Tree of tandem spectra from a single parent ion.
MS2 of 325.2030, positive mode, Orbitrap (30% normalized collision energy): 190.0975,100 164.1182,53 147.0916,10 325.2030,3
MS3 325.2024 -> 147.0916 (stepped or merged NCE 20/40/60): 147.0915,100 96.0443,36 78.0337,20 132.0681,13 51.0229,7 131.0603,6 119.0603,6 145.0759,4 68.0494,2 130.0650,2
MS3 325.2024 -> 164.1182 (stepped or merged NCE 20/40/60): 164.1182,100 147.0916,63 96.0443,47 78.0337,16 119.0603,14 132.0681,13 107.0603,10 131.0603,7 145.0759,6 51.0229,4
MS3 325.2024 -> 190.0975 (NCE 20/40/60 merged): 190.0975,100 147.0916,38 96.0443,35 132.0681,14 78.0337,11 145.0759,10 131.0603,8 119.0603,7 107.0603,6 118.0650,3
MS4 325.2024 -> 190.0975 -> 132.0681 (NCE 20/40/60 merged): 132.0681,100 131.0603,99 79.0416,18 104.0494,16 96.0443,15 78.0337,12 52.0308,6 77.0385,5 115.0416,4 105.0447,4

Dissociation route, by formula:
C19H25N4O+ -(C10H14N2O)-> C9H11N2+
C19H25N4O+ -(C10H11NO)-> C9H14N3+
C19H25N4O+ -(C9H13N)-> C10H12N3O+ -(C2H4NO)-> C8H8N2+
1. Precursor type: [M+H]+
2. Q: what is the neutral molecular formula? C19H24N4O
3. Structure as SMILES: O=C(NCCCc1ccccc1)NC1CCN(c2ccccn2)C1
